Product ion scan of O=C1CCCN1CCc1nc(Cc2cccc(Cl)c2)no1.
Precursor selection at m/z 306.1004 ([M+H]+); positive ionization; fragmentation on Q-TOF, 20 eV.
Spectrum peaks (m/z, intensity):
strong (>30%): 306.101 [C15H17ClN3O2+] 221.048 [C11H10ClN2O+] 86.061 [C4H8NO+]
medium (5-30%): 167.038 [C8H8ClN2+] 140.071 125.016 [C7H6Cl+] 98.060 [C5H8NO+]
Ion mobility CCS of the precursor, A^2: 166.5
